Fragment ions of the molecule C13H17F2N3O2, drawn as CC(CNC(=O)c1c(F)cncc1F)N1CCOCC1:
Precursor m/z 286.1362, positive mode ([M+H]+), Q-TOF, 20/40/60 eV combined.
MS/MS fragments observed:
+++ [>30%]: 142.010 [C6H2F2NO+] / 199.068 [C9H9F2N2O+]. ++ [5-30%]: 87.005 / 114.015 [C5H2F2N+] / 286.136 [C13H18F2N3O2+]. + [<5%]: 88.076 [C4H10NO+].
